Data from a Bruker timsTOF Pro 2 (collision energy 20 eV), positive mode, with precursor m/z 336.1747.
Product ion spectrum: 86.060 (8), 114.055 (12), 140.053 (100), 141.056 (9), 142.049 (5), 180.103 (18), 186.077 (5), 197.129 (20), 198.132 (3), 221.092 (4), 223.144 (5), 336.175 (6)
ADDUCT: [M+H]+
NEUTRAL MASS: 335.1667
PRECURSOR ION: C17H26N3O2S+
FRAGMENTS: 223.144 C12H19N2O2+, 197.129 C10H17N2O2+, 180.103 C10H14NO2+, 140.053 C7H10NS+, 86.060 C4H8NO+
FORMULA: C17H25N3O2S
RDBE: 7
GROUPS: amide, piperidine, thiazole
SMILES: c1(C)nc(C)c(C(C)NC(=O)C2CCCN(C(=O)C3CC3)C2)s1
